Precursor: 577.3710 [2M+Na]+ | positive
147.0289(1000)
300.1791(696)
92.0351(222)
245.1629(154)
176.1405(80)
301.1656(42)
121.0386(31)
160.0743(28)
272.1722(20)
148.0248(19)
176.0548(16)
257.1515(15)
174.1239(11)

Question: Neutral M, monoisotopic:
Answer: 277.1903
Question: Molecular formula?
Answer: C14H23N5O
Question: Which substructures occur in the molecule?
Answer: urea
Question: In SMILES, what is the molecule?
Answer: CC(C)C1N(C(=O)Nc2cn(C)nn2)CC12CCCC2
Question: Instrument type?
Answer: Bruker timsTOF Pro 2
Question: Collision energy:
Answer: 60 eV
Question: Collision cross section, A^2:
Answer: 253.6
